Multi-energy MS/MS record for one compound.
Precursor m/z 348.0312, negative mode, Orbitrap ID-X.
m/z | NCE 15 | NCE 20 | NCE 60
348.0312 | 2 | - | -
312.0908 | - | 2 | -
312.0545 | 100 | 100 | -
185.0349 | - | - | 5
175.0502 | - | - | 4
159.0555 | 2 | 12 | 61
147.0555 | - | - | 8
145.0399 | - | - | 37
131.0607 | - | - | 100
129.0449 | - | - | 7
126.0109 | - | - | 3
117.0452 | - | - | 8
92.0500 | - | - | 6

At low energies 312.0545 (C16H11ClN3O2-) dominates the spectrum; 131.0607 (C8H7N2-) does so at high energies.
Which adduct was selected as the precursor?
[M+Cl]-
Annotated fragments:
312.0545 C16H11ClN3O2-; 159.0555 C9H7N2O-; 145.0399 C8H5N2O-; 131.0607 C8H7N2-
Anyone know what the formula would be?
C16H12ClN3O2
Which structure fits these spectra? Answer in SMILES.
O=C(Cn1c(=O)cnc2ccccc21)Nc1ccc(Cl)cc1
